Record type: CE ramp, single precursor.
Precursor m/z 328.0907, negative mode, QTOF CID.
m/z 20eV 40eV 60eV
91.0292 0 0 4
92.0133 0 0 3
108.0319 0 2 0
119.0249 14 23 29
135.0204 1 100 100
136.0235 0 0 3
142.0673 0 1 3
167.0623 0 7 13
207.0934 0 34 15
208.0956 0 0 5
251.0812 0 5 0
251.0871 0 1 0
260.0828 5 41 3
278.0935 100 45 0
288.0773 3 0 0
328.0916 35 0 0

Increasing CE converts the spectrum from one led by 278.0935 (C16H12N3O2-) to one led by 135.0204 (C6H3N2O2-).
1. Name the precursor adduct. [M-H]-
2. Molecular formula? C17H13F2N3O2
3. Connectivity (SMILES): c12ccc(C(=O)Nc3ncccc3OC(F)F)cc1ccc(C)n2
